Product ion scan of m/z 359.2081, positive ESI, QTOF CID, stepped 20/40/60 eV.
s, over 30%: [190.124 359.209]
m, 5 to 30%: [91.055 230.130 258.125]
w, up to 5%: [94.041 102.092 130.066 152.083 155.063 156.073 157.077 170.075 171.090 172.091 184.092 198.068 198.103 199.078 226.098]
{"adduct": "[M+H]+", "neutral_mass": "358.2005", "precursor_ion": "C19H27N4O3+", "fragments": "258.125 C14H16N3O2+; 230.130 C13H16N3O+; 190.124 C12H16NO+", "diagnostic_ions": "91.055 = benzyl/tropylium", "formula": "C19H26N4O3", "rdbe": "9", "groups": "amide; alcohol; methoxy; tertiary amine; benzene ring; piperidine; pyrazole", "smiles": "C(=O)(Nc1cnn(CCOC)c1)C(c1ccccc1)N1CCC(O)CC1"}
